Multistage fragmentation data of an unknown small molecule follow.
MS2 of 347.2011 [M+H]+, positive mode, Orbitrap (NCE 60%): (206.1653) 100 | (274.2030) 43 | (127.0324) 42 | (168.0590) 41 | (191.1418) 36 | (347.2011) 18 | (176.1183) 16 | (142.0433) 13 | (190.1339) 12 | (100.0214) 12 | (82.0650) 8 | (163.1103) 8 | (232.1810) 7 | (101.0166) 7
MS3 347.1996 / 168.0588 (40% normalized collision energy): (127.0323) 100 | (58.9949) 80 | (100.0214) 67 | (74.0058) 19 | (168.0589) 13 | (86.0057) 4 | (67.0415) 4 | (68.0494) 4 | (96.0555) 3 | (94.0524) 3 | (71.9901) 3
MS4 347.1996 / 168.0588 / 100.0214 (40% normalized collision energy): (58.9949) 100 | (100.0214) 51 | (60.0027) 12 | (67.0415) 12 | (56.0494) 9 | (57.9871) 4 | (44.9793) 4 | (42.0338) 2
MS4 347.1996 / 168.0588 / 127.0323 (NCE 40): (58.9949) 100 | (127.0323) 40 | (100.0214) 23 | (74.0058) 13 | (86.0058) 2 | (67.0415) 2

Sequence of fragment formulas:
C17H27N6S+, minus C10H17N3 gives C7H10N3S+, minus C2H3N gives C5H7N2S+
1. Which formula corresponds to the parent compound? C17H26N6S
2. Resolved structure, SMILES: Cc1c(C)nc(C(C)(C)C)nc1N1CCN(c2nc(C)ns2)CC1
